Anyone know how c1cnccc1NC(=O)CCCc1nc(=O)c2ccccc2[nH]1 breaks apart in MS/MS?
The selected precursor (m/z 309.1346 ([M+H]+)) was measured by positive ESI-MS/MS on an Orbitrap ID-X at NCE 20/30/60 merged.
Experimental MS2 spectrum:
major, over 30%: 95.0600 [C5H7N2+], 187.0865 [C11H11N2O+]. moderate, 5 to 30%: 215.0815 [C12H11N2O2+], 309.1341 [C17H17N4O2+]. minor, up to 5%: 149.0707 [C8H9N2O+], 96.0440, 55.0175 [C3H3O+].
